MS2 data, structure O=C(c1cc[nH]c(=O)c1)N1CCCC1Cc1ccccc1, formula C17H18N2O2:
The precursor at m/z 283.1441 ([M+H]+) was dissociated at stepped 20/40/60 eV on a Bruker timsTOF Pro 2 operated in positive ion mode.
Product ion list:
strong (>30%): 283.145 122.024
medium (5-30%): 95.037 91.055 94.030 70.066 191.082 145.102
Ion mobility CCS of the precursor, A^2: 164.7
